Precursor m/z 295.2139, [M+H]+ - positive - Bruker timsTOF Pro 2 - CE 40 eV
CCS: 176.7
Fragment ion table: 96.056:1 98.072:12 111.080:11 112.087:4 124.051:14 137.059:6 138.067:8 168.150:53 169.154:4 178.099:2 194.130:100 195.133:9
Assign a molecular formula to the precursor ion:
C15H27N4O2+
Q: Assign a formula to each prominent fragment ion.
194.130 C10H16N3O+; 168.150 C9H18N3+; 138.067 C6H8N3O+; 124.051 C5H6N3O+; 98.072 C4H8N3+
What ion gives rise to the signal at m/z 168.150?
C9H18N3+
Deduce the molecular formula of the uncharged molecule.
C15H26N4O2
Ring/double-bond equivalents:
5
Structural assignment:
Cn1nc(CC(C)(C)C)cc1NC(=O)NCC1CCCO1
